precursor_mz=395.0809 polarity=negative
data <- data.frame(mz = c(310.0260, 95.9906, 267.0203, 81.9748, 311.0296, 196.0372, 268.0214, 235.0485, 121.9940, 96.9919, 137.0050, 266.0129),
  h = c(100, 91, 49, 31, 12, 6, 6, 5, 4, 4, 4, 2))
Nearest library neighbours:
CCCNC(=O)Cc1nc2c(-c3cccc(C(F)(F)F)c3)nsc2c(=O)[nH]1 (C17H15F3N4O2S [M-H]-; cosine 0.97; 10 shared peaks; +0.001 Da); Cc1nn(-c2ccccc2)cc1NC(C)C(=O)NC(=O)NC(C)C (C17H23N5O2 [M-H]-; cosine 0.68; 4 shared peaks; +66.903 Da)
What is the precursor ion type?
[M-H]-
What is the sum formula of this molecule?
C17H15F3N4O2S
Does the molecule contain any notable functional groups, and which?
amide; benzene ring; pyrimidine; trifluoromethyl
Predicted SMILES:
CC(C)NC(=O)Cc1nc2c(-c3cccc(C(F)(F)F)c3)nsc2c(=O)[nH]1
Which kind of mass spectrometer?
Bruker timsTOF Pro 2
Collision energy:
60 eV
CCS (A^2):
201.3
